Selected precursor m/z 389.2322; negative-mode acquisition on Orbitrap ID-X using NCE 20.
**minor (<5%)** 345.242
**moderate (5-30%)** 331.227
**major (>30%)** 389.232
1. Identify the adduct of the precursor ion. [M-H]-
2. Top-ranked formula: C23H34O5
3. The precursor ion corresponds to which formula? C23H33O5-
4. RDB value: 7
5. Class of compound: Benzenoids > Benzene and substituted derivatives > Phenoxyacetic acid derivatives
6. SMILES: CCCCCC(O)CCC1C(O)CC2Cc3c(cccc3OCC(=O)O)CC21
7. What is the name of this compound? Treprostinil
